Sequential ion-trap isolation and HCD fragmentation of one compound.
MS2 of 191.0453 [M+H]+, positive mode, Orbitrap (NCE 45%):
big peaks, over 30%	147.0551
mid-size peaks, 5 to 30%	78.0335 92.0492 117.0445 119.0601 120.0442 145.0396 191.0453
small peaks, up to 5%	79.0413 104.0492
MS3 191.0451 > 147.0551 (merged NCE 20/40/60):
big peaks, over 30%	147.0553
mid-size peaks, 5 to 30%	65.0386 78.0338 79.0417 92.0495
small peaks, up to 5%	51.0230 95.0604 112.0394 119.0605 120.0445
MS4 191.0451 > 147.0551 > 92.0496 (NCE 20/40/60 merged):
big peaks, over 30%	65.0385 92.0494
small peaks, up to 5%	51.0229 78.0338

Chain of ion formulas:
C9H7N2O3+ -(CO2)-> C8H7N2O+ -(C2HNO)-> C6H6N+
- Write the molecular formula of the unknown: C9H6N2O3
- Resolved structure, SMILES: O=C(O)c1c[nH]c2ccncc2c1=O
- Title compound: 4-HYDROXY-1,6-NAPHTHYRIDINE-3-CARBOXYLIC ACID
